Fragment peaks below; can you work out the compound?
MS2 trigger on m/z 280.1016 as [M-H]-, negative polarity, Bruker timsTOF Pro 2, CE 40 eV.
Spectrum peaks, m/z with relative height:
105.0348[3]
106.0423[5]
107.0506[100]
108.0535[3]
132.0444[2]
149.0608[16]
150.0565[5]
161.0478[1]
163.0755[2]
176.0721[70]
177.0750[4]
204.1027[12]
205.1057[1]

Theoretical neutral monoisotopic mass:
281.1086
What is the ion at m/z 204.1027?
C12H14NO2-
What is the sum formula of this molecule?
C14H19NO3S
Groups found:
amide; phenol; benzene ring
Inferred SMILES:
Cc1ccc(O)c(C(=O)N2CCS(=O)CCC2C)c1
